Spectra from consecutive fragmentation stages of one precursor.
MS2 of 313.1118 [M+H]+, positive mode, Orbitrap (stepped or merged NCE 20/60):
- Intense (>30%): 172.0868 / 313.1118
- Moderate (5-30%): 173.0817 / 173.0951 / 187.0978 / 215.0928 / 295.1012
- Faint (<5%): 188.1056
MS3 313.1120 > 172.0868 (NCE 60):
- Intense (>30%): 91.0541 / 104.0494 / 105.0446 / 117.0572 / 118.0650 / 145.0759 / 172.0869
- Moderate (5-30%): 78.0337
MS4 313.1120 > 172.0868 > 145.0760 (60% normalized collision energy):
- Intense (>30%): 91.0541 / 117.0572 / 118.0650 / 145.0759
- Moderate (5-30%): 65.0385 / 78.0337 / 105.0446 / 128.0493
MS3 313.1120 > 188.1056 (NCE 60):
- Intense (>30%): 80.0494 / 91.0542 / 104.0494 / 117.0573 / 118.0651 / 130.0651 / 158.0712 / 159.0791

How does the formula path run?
C16H17N4OS+ -(C6H7NOS)-> C10H10N3+ -(CHN)-> C9H9N2+
C16H17N4OS+ -(C6H5OS)-> C10H12N4+
Formula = C16H16N4OS
Smiles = Cn1nc(-c2ccncc2)cc1CNC(=O)Cc1cccs1
